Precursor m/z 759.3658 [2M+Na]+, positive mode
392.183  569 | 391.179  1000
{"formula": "C22H25FN2O2", "instrument": "Bruker timsTOF Pro 2", "collision_energy": "20 eV", "ccs": "269.7"}
